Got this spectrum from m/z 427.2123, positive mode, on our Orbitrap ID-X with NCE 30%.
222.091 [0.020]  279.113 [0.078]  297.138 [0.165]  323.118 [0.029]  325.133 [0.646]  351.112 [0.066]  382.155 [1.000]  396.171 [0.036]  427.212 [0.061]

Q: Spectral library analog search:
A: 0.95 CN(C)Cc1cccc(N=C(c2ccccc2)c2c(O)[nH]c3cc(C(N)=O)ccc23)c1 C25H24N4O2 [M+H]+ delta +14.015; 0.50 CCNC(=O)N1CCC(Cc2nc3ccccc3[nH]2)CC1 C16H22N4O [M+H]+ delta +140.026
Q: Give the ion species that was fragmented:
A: [M+H]+
Q: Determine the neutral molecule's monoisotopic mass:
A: 426.2056
Q: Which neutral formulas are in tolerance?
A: C18H36ClFN4S2 (-0.9 ppm), C26H26N4O2 (-1.3 ppm), C19H26N10S (-2.9 ppm), C20H39ClO3S2 (+4.9 ppm); 59 CHNOPSFCl formulas within 5 ppm
Q: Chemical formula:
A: C26H26N4O2
Q: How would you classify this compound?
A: Organoheterocyclic compounds > Indoles and derivatives > Indolecarboxylic acids and derivatives
Q: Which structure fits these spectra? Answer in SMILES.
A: CNC(=O)c1ccc2c(C(=Nc3cccc(CN(C)C)c3)c3ccccc3)c(O)[nH]c2c1
Q: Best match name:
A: MEK inhibitor
